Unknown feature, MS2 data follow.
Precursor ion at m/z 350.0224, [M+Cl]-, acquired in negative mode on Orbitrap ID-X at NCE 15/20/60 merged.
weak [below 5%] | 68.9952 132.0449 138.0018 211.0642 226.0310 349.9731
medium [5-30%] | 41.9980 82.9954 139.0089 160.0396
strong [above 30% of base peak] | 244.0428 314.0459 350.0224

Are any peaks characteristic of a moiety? 41.9980 = cyanate
Anyone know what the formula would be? C14H12F3NO2S
Calc. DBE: 8
Functional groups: amide; alcohol; benzene ring; thiophene; trifluoromethyl
What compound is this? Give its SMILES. O=C(NCC(O)(c1ccccc1)C(F)(F)F)c1ccsc1
